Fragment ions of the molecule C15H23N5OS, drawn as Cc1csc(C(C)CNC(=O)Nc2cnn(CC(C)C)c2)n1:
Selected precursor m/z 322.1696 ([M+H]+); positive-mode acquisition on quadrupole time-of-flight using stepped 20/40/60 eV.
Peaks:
idx	mz	INTENSITY	label
1	73.0112	6
2	84.0562	3	C3H6N3+
3	100.0219	3	C4H6NS+
4	110.0353	6	C4H4N3O+
5	112.0219	9	C5H6NS+
6	113.0296	7	C5H7NS+
7	126.0376	10	C6H8NS+
8	127.0452	12	C6H9NS+
9	128.0531	35	C6H10NS+
10	140.0531	94	C7H10NS+
11	140.1186	25	C7H14N3+
12	157.0797	34	C7H13N2S+
13	166.0978	16	C8H12N3O+
14	183.0592	100	C8H11N2OS+
15	322.1699	12	C15H24N5OS+
CCS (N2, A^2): 182.5
